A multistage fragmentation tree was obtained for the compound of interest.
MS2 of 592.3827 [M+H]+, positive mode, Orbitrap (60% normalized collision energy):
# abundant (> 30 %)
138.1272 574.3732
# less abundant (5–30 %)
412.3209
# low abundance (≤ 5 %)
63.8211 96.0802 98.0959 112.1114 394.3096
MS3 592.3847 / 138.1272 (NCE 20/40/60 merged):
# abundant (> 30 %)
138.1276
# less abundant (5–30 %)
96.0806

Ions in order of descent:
C33H54NO8+, minus C24H38O8 gives C9H16N+
FORMULA	C33H53NO8
CLASS	Steroids and steroid derivatives
SMILES	CC1CCC2N(C1)CC1C3CC4C(CC(=O)C5CC(OC6OC(CO)C(O)C(O)C6O)CCC54C)C3CCC1C2(C)O
NAME	Imperialine 3-beta-D-glucoside
